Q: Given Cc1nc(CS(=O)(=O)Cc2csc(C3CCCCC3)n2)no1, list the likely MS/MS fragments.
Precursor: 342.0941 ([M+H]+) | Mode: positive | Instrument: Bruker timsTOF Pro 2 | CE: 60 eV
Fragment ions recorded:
# MAJOR (over 30%)
181.093 180.085 98.006 83.086 70.995
# MODERATE (5 to 30%)
152.054 148.113 138.038 112.022 110.097 100.022
Ion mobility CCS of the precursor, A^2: 176.7
